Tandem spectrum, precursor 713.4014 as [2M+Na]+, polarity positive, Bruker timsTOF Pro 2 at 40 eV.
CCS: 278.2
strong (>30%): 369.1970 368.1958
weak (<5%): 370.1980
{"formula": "C19H27N3O3"}
